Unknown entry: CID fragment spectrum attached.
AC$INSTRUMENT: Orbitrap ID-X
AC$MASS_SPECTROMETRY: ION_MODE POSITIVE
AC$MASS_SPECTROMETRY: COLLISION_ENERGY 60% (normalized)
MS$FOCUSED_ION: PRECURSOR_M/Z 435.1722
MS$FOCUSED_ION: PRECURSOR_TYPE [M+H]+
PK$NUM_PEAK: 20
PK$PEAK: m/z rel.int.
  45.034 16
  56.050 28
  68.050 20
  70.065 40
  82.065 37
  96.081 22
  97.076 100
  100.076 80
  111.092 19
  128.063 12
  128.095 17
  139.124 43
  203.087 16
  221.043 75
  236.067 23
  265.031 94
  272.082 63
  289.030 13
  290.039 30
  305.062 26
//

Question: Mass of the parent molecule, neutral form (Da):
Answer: 434.1640
Question: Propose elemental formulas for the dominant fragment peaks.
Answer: 265.031 C14H8F3S+, 100.076 C5H10NO+, 97.076 C5H9N2+
Question: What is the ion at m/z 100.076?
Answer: C5H10NO+
Question: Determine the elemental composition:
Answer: C23H25F3N2OS
Question: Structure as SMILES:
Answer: OCCN1CCN(CCC=C2c3ccccc3Sc3ccc(C(F)(F)F)cc32)CC1
Question: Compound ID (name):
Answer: Flupenthixol
